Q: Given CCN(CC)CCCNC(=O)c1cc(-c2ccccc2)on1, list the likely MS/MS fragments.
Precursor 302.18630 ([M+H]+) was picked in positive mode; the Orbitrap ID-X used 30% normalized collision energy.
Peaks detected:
74.09640 | 28
105.03356 | 46
130.06523 | 80
158.06018 | 28
201.06606 | 118
229.09749 | 1000
302.18683 | 212
